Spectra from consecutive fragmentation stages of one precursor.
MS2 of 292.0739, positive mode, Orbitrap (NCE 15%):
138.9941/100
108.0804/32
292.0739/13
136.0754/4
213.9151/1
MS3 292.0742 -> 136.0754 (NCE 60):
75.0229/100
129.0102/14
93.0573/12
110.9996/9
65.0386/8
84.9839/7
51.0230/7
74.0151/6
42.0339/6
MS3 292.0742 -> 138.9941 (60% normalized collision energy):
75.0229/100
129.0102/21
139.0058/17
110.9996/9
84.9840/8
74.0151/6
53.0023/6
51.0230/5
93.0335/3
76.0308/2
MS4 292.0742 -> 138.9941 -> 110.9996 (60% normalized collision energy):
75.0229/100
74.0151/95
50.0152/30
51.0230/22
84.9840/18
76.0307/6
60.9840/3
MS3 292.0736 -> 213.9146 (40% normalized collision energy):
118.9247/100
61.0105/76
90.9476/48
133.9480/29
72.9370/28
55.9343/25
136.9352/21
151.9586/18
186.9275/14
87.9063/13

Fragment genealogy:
C15H15ClNO3+ -(C7H5ClO2)-> C8H10NO+
C15H15ClNO3+ -(C8H11NO2)-> C7H4ClO+ -(CO)-> C6H4Cl+
{"adduct": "[M+H]+", "formula": "C15H14ClNO3", "class": "Carbonyl compounds", "smiles": "Cc1cc(CC(=O)O)n(C)c1C(=O)c1ccc(Cl)cc1", "name": "zomepirac"}
